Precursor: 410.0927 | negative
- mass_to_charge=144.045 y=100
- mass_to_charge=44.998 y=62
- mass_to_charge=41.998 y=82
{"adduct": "[M+HCOO]-", "formula": "C18H15N5O2S", "precursor_ion": "C19H16N5O4S-", "smiles": "O=C(Cc1csc(-c2ncccn2)n1)NCc1ccc2c(c1)CC(=O)N2", "instrument": "Orbitrap ID-X", "collision_energy": "60% (normalized)"}
